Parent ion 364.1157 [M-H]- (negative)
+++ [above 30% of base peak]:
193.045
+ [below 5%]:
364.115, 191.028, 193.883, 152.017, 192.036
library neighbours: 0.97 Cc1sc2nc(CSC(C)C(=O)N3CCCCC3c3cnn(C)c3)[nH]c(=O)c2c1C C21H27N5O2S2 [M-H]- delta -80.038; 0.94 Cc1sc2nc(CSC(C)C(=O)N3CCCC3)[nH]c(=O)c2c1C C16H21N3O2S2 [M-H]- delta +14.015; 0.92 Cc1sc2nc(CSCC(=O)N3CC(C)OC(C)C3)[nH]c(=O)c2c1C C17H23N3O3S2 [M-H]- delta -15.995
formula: C17H23N3O2S2
smiles: Cc1sc2nc(CSC(C)C(=O)N3CCCCC3)[nH]c(=O)c2c1C
instrument: Bruker timsTOF Pro 2
collision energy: 20/40/60 eV combined
ccs: 185.9
